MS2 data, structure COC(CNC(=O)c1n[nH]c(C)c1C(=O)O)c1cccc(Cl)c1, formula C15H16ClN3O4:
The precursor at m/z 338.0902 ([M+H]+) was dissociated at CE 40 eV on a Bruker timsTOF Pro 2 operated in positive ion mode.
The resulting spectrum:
S [over 30%]: 137.0157 153.0298 243.0324 270.0435 | M [5 to 30%]: 102.0469 109.0408 134.0354 154.0423 176.0261 179.0733 203.0371 214.0422 252.0774 261.0430 288.0539
